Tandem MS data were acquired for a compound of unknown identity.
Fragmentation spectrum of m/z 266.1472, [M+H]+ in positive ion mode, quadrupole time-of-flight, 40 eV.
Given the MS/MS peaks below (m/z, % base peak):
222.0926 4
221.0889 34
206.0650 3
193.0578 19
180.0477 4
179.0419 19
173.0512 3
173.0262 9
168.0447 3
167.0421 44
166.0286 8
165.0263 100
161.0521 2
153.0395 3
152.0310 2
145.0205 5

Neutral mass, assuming [M+H]+: 266.1472 - 1.0073 = 265.1399 Da.
10 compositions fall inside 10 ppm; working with C14H17F2N3 (+3.3 ppm; RDBE 7).
Diagnostic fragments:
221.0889 C12H11F2N2+, loss of dimethylamine or ethylamine (C2H7N)
193.0578 C10H7F2N2+, loss of C4H11N
179.0419 C9H5F2N2+, loss of C5H13N
167.0421 C8H5F2N2+, loss of C6H13N
165.0263 C8H3F2N2+, loss of C6H15N
Likely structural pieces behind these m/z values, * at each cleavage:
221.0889 *C1CCN(c2c(F)cc(C#N)cc2F)CC1
Output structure C1CN(c2c(F)cc(C#N)cc2F)CCC1N(C)C, formula C14H17F2N3.
